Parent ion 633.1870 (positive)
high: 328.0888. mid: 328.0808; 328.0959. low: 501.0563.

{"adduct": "[2M+Na]+", "formula": "C12H14F3N3O3", "instrument": "Bruker timsTOF Pro 2", "collision_energy": "20 eV"}
